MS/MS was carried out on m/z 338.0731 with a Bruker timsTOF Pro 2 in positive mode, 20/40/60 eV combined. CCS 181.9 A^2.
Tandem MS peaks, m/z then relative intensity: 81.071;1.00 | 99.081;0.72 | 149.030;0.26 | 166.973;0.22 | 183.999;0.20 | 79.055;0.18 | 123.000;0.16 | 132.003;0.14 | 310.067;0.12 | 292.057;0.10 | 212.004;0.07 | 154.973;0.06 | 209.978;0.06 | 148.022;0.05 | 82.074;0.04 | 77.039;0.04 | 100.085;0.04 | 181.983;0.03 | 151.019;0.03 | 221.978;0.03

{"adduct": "[M+H]+", "neutral_mass": "337.0652", "precursor_ion": "C15H17ClN3O2S+", "fragments": "212.004 C8H7ClN3S+, 99.081 C6H11O+, 81.071 C6H9+, 79.055 C6H7+, 77.039 C6H5+", "diagnostic_ions": "77.039 = phenyl", "formula": "C15H16ClN3O2S", "rdbe": "9", "groups": "amide; benzene ring; aryl chloride", "smiles": "c1(-c2cccc(NC(=O)C3CCC(CC)O3)c2)nnsc1Cl", "name": "N-[3-(5-chloro-1,2,3-thiadiazol-4-yl)phenyl]-5-ethyloxolane-2-carboxamide"}
